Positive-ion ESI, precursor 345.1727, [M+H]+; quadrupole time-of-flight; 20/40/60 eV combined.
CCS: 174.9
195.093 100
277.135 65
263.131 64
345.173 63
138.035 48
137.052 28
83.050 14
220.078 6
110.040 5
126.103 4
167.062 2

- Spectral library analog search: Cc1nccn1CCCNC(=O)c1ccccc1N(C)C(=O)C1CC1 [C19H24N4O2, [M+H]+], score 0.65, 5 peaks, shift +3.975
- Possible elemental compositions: C18H21FN4O2 (+1.7 ppm), C18H24N4OS (-4.8 ppm), C14H27ClF2N2O3 (-7.0 ppm), C13H28O10 (-8.2 ppm), C11H26FN4O5P (+8.5 ppm); 54 CHNOPSFCl formulas within 10 ppm
- Formula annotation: C18H21FN4O2
- Structural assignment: CC1CC1C(=O)Nc1ccc(F)cc1C(=O)NCCCn1ccnc1
- Molecule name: 5-fluoro-N-[3-(1H-imidazol-1-yl)propyl]-2-(2-methylcyclopropaneamido)benzamide
